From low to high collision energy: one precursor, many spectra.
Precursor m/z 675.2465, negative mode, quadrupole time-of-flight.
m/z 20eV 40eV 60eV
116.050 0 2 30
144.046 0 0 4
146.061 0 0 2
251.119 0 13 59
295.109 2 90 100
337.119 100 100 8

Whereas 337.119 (C19H17N2O4-) is the most intense fragment under gentle conditions, 295.109 (C17H15N2O3-) prevails under harsh ones.
Question: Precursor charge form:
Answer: [2M-H]-
Question: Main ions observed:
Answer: 337.119 C19H17N2O4-; 295.109 C17H15N2O3-; 251.119 C16H15N2O-; 116.050 C8H6N-
Question: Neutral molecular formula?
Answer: C19H18N2O4
Question: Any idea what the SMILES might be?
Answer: CC(=O)N1c2ccccc2CC1C(=O)NCc1cccc(C(=O)O)c1
Question: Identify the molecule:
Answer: 3-({[(2S)-1-acetyl-2,3-dihydro-1H-indol-2-yl]formamido}methyl)benzoic acid
